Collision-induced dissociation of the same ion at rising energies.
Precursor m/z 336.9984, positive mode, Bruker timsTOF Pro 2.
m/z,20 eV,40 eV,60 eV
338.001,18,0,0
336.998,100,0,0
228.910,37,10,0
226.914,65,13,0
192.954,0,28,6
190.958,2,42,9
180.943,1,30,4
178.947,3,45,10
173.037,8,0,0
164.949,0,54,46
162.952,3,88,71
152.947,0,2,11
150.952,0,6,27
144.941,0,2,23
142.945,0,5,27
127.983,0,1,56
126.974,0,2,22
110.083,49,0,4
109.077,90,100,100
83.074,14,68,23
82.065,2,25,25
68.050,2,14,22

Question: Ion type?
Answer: [M+H]+
Question: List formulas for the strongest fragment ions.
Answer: 226.914 C6H2Cl2FO2S+, 162.952 C6H2Cl2F+, 142.945 C6HCl2+, 126.974 C6HClF+, 110.083 C6H10N2+, 83.074 C5H9N+, 82.065 C5H8N+, 68.050 C4H6N+
Question: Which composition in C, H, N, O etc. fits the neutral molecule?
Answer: C12H11Cl2FN2O2S
Question: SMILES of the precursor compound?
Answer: N#CC1CCN(S(=O)(=O)c2ccc(Cl)c(F)c2Cl)CC1
